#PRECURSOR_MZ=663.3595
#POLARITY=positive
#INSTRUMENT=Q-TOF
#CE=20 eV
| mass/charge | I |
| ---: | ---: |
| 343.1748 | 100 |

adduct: [2M+Na]+
formula: C16H24N4O3
